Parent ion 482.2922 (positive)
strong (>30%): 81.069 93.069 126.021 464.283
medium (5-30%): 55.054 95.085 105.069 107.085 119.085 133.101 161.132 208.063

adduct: [M+H-H2O]+
neutral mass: 499.2968
formula: C26H45NO6S
fragments: 126.021 C2H8NO3S+, 93.069 C7H9+, 81.069 C6H9+
class: Lipids and lipid-like molecules > Steroids and steroid derivatives > Bile acids, alcohols and derivatives
name: Taurodeoxycholic acid
smiles: CC(CCC(=O)NCCS(=O)(=O)O)C1CCC2C3CCC4CC(O)CCC4(C)C3CC(O)C12C
main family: Hominidae
instrument: Orbitrap ID-X
collision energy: NCE 20/30/60 merged
